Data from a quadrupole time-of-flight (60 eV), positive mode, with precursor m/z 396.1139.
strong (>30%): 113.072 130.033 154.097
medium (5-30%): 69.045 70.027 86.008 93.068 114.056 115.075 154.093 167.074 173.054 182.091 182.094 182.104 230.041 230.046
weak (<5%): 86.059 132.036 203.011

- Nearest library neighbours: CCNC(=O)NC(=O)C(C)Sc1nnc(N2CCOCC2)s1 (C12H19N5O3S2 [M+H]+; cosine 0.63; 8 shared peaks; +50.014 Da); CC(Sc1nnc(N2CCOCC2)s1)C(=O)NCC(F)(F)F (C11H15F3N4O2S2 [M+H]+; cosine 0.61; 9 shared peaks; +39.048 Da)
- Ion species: [M+Na]+
- Possible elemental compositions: C14H23N5O3S2 (+1.2 ppm), C15H21F5NO2P (+4.5 ppm), C20H24NO2PS (-5.0 ppm), C14H23F3NO5P (-5.1 ppm), C15H23ClF3NO4 (-5.6 ppm); 102 CHNOPSFCl formulas within 10 ppm
- Molecular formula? C14H23N5O3S2
- Molecular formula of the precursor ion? C14H23N5NaO3S2+
- Key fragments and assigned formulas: 230.041 C8H12N3OS2+; 114.056 C5H8NO2+; 113.072 C5H9N2O+; 86.008 C3H4NS+; 69.045 C3H5N2+
- Deduced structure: CC(Sc1nnc(N2CCOCC2)s1)C(=O)NC(=O)NC(C)(C)C
